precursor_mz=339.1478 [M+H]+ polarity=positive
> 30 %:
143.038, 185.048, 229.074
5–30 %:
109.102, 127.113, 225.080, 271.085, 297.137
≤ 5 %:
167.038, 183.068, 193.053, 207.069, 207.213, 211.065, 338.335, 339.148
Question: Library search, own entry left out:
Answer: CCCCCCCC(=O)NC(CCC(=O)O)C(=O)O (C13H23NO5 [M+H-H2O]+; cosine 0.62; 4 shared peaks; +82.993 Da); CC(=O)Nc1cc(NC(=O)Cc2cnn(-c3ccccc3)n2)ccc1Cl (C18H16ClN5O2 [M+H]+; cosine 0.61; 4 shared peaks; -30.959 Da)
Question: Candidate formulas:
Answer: C18H18F4N2 (-0.3 ppm), C17H23ClN2O3 (+2.4 ppm), C15H27FO3S2 (+5.8 ppm); 54 CHNOPSFCl formulas within 10 ppm
Question: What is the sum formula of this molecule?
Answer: C17H23ClN2O3
Question: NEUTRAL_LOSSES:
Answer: C2H2O (ketene) to 297.137
Question: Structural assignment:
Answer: CCC(OC1CCCC1)C(=O)Nc1cc(Cl)ccc1NC(C)=O
Question: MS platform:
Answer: Bruker timsTOF Pro 2
Question: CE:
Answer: 20 eV
Question: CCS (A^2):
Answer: 263.6
